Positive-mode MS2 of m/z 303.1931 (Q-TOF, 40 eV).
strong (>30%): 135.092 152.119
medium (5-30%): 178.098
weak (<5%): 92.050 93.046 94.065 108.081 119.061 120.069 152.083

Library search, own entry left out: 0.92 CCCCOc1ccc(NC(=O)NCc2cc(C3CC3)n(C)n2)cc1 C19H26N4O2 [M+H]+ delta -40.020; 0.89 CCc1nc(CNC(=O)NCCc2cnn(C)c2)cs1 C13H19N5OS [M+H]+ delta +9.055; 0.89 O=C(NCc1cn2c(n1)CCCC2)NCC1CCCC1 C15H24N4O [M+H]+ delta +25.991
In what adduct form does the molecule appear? [M+H]+
Suggest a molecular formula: C15H22N6O
Which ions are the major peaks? 178.098 C9H12N3O+; 152.119 C8H14N3+; 135.092 C8H11N2+
Predicted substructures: urea; pyridine; pyrazole
Give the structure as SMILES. CCc1nn(C)cc1NC(=O)NCc1cc(N(C)C)ccn1
Identify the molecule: 1-{[4-(dimethylamino)pyridin-2-yl]methyl}-3-(3-ethyl-1-methyl-1H-pyrazol-4-yl)urea
